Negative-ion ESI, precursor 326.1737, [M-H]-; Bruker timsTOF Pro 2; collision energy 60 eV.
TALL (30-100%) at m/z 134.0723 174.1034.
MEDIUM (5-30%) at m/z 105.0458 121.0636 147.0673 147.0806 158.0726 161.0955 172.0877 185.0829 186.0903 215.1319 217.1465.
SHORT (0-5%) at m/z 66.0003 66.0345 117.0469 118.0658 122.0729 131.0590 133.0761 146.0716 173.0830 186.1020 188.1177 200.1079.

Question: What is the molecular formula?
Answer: C16H21N7O
Question: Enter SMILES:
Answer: C1CC1C1CN(C(=O)c2cnnn2C)CC1c1nc(C2CC2)n[nH]1
